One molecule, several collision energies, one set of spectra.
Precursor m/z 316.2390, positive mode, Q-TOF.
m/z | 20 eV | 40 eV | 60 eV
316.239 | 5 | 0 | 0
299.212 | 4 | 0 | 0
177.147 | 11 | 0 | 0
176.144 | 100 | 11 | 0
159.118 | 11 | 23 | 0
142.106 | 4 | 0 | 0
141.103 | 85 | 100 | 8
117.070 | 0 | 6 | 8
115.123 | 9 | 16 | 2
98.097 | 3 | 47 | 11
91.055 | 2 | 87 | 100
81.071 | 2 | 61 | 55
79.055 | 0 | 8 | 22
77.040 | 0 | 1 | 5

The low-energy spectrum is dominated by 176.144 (C12H18N+), the high-energy spectrum by 91.055 (C7H7+).
What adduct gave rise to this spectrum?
[M+H]+
Fragment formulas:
176.144 C12H18N+; 159.118 C12H15+; 141.103 C7H13N2O+; 115.123 C6H15N2+; 98.097 C6H12N+; 91.055 C7H7+; 81.071 C6H9+; 79.055 C6H7+
Formula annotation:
C19H29N3O
State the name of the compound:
3-(3-aminocyclohexyl)-1-(3-phenylcyclohexyl)urea
Suggested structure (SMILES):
NC1CCCC(NC(=O)NC2CCCC(c3ccccc3)C2)C1
